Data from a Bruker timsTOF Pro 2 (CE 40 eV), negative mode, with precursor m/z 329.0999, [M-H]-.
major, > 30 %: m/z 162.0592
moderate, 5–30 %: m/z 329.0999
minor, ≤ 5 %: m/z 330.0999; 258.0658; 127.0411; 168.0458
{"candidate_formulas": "C14H22N2O3S2 (0.0 ppm), C11H18ClF3N4O2 (+0.4 ppm), C14H14N6O4 (-1.4 ppm); 72 CHNOPSFCl formulas within 10 ppm", "formula": "C14H22N2O3S2", "smiles": "CC(=O)NCCc1ccc(S(=O)(=O)NCC2CCCC2)s1"}
